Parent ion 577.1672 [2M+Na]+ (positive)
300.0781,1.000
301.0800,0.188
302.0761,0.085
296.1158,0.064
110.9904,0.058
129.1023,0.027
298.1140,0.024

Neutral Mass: 277.0885
Formula: C13H15N3O2S
Smiles: CCc1nc(C2CCCN2C(=O)c2ccsc2)no1
Name: 5-ethyl-3-[1-(thiophene-3-carbonyl)pyrrolidin-2-yl]-1,2,4-oxadiazole
Instrument: Bruker timsTOF Pro 2
Collision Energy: 20/40/60 eV combined
Ccs: 234.4
